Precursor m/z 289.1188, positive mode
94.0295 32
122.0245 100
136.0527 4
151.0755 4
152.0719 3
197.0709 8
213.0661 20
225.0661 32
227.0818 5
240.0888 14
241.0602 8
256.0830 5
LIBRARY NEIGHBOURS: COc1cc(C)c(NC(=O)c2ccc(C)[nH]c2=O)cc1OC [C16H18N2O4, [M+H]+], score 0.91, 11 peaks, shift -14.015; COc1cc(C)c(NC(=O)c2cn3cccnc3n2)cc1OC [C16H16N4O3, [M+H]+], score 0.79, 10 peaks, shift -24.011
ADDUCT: [M+H]+
FORMULA: C15H16N2O4
PRECURSOR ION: C15H17N2O4+
FRAGMENTS: 225.0661 C13H9N2O2+; 122.0245 C6H4NO2+; 94.0295 C5H4NO+
RDBE: 9
SMILES: COc1cc(C)c(NC(=O)c2cccnc2O)cc1OC
INSTRUMENT: Bruker timsTOF Pro 2
COLLISION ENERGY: 40 eV
CCS: 167.7
